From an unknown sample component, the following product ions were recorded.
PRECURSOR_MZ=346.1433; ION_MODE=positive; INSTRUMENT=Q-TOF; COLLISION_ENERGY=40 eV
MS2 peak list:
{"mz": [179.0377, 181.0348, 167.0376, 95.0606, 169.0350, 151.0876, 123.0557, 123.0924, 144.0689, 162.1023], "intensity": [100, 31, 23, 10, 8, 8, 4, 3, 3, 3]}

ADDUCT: [M+H]+
FORMULA: C17H20ClN5O
SMILES: Cn1nccc1C1OCCC1NCc1nc2cc(Cl)ccc2n1C
